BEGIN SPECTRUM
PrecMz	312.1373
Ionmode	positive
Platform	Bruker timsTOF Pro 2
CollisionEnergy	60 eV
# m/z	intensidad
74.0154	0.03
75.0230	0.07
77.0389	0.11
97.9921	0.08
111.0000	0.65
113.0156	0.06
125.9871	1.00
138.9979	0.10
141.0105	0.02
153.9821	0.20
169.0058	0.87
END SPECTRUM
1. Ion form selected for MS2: [M+H]+
2. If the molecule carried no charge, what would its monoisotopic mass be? 311.1288
3. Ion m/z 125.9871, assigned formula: C6H3ClO+
4. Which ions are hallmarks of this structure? 77.0389 = phenyl
5. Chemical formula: C16H22ClNO3
6. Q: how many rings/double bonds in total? 6
7. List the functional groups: amide, alcohol, methoxy, benzene ring, aryl chloride
8. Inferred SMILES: COc1cc(Cl)ccc1C(=O)N1CCC(O)CC(C)(C)C1
